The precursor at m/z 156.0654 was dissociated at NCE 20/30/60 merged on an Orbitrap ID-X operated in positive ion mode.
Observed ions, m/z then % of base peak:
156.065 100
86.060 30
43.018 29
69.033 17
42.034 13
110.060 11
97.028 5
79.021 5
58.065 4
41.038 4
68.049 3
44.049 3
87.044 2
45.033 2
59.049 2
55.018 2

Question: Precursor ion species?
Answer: [M+H]+
Question: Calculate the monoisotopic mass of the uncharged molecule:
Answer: 155.0582
Question: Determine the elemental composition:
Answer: C7H9NO3
Question: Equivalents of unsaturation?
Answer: 4
Question: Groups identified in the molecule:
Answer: carboxylic acid
Question: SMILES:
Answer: Cc1noc(C)c1CC(=O)O
